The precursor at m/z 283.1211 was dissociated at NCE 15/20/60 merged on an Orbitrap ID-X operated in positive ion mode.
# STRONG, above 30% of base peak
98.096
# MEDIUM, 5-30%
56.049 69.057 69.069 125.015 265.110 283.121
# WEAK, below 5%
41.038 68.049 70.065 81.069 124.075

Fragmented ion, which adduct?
[M+H]+
Best-fit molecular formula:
C14H19ClN2O2
Propose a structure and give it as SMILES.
CCC1(O)CCN(C(=O)NCc2cccc(Cl)c2)C1
